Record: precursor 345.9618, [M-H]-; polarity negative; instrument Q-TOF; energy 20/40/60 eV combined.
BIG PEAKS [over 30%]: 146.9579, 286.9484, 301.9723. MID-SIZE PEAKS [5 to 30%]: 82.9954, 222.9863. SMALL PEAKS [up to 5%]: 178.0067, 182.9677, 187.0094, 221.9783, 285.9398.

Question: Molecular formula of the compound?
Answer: C12H10ClNO5S2
Question: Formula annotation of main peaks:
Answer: 301.9723 C11H9ClNO3S2-; 286.9484 C10H6ClNO3S2-; 285.9398 C10H5ClNO3S2-; 146.9579 C4H3O2S2-; 82.9954 C4H3S-
Question: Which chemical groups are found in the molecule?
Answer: carboxylic acid, methoxy, aniline nitrogen, sulfonamide, benzene ring, thiophene, aryl chloride
Question: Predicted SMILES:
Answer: COc1ccc(Cl)c(C(=O)O)c1NS(=O)(=O)c1ccsc1
Question: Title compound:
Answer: 6-chloro-3-methoxy-2-(thiophene-3-sulfonamido)benzoic acid
